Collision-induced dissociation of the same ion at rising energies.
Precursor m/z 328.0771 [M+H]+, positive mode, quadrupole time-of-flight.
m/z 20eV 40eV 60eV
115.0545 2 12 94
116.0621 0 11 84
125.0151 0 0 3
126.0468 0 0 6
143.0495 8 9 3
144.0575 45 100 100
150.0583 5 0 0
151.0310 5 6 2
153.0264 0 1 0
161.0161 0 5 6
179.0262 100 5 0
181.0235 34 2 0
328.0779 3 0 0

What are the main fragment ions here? 179.0262 C10H8ClO+; 116.0621 C9H8+; 115.0545 C9H7+. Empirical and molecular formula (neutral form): C15H18ClNO3S. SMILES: O=C(NC1CCS(=O)(=O)CC1)C1CC1c1ccc(Cl)cc1.
